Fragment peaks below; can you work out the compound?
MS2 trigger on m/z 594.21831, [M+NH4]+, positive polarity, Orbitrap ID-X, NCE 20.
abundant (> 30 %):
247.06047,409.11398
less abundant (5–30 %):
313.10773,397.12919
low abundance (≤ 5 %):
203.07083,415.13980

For [M+NH4]+ the neutral molecule weighs 594.21831 - 18.0338 = 576.1845.
Note: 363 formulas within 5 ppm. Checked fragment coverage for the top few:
C29H37Cl2F3O2S +0.2 ppm, 100%
C26H25F5N8S +0.3 ppm, 100%
C28H32O13 +0.3 ppm, 100%
C36H27F3N2S -0.4 ppm, 100%
Equal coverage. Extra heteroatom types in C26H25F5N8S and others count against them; C28H32O13 stands (+0.3 ppm, RDBE 13).
Observed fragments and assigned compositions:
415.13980 C22H23O8+, loss of C6H13NO5
409.11398 C19H21O10+, loss of C9H15NO3
397.12919 C22H21O7+, loss of C6H15NO6
313.10773 C18H17O5+, loss of C10H19NO8
247.06047 C13H11O5+, loss of C15H25NO8
Here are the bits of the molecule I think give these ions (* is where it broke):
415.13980 *Oc1c2c(cc3c1OCO3)C(c1cc(OC)c(OC)c(OC)c1)C1C(=O)OCC1C2
409.11398 *C1c2cc3c(c(OC4OC(CO)C(O)C(O)C4O)c2CC2COC(=O)C21)OCO3
397.12919 *c1c2c(cc3c1OCO3)C(c1cc(OC)c(OC)c(OC)c1)C1C(=O)OCC1C2
247.06047 *Oc1c2c(cc3c1OCO3)C(*)C1C(=O)OCC1C2
NP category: Shikimates and Phenylpropanoids; Lignans; Arylnaphthalene and aryltetralin lignans
So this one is (-)-beta-Peltatin-5-o-beta-D-glucopyranoside, C28H32O13, with SMILES COc1cc(C2c3cc4c(c(OC5OC(CO)C(O)C(O)C5O)c3CC3COC(=O)C32)OCO4)cc(OC)c1OC.
Stereochemical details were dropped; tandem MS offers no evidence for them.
